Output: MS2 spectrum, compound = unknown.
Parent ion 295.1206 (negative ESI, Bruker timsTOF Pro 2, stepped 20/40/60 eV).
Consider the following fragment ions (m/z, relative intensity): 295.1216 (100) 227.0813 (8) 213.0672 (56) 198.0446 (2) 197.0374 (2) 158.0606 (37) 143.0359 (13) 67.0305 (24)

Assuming [M-H]-, subtracting the adduct gives 295.1206 + 1.0073 = 296.1279 Da for the neutral.
Taking C16H16N4O2 from the 29 candidates at 10 ppm (+1.9 ppm error, RDBE 11).
Going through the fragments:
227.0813 C13H11N2O2-, loss of C3H4N2
213.0672 C12H9N2O2-, loss of C4H6N2
158.0606 C10H8NO-, loss of C6H7N3O
67.0305 C3H3N2-, loss of C13H12N2O2
Explained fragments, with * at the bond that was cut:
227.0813 *CC(=O)NCc1cc(OC)nc2ccccc12
213.0672 *C(=O)NCc1cc(OC)nc2ccccc12
158.0606 *c1cc(OC)nc2ccccc12
67.0305 *n1cccn1
The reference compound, COc1cc(CNC(=O)Cn2cccn2)c2ccccc2n1, has the formula C16H16N4O2.
